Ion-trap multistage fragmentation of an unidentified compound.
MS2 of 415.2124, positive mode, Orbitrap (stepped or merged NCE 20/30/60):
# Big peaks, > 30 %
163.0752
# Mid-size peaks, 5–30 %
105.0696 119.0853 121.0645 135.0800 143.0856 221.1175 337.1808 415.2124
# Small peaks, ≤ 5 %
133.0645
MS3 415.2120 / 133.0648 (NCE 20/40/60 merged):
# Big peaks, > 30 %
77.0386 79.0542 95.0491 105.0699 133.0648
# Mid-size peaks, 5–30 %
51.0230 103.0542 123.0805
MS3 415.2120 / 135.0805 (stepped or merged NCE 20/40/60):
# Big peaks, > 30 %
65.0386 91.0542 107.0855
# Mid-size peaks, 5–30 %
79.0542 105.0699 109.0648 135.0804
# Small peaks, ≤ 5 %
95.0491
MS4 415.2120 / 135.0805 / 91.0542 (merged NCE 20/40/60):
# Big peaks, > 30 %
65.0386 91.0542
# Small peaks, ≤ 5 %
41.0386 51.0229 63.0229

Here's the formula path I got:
C24H31O6+, minus C15H22O5 gives C9H9O+
C24H31O6+, minus C15H20O5 gives C9H11O+, minus C2H4O gives C7H7+
Selected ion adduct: [M+H]+. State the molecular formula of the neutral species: C24H30O6. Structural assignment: COC(=O)C1CC2=CC(=O)CCC2(C)C23OC2CC2(C)C(CCC24CCC(=O)O4)C13. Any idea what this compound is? Eplerenone.
